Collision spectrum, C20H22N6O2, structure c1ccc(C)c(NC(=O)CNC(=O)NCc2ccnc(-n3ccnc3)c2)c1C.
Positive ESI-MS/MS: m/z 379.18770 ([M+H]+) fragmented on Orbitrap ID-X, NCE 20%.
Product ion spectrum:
Large, above 30% of base peak | 201.07715,379.18759
Medium, 5-30% | 122.09640,179.11801
Small, below 5% | 175.09801,230.10378,256.14487,258.09857
